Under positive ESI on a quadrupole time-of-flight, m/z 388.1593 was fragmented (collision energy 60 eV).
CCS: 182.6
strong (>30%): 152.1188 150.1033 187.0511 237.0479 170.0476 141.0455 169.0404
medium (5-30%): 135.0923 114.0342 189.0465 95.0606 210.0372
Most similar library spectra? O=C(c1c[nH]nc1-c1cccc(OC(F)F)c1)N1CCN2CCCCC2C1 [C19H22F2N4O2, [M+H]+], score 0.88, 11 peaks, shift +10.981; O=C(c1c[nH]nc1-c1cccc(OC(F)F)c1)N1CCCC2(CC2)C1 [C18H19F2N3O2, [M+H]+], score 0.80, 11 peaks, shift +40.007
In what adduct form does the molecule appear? [M+H]+
Which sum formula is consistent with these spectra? C19H19F2N5O2
Anyone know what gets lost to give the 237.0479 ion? C8H13N3
Annotated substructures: amide, benzene ring, piperidine, pyrazole
Annotation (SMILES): O=C(c1c[nH]nc1-c1cccc(OC(F)F)c1)N1CCC(c2ccn[nH]2)CC1
